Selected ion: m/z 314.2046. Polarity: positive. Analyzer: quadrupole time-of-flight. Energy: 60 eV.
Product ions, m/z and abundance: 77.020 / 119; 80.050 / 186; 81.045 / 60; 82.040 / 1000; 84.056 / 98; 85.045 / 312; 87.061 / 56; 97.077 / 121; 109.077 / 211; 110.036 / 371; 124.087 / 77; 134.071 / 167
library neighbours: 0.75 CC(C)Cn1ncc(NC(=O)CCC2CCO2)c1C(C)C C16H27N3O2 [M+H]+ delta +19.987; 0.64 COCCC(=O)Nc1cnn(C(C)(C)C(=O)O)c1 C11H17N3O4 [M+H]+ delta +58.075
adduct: [M+H]+
candidate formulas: C13H26F3N3O2 (-1.2 ppm), C16H25F2N3O (+2.4 ppm), C10H27N5O6 (+3.8 ppm), C15H27N3O4 (-9.0 ppm); 15 CHNOPSFCl formulas within 10 ppm
formula: C16H25F2N3O
rdbe: 5
smiles: CC(C)Cn1ncc(NC(=O)CC2CC(F)(F)C2)c1C(C)C
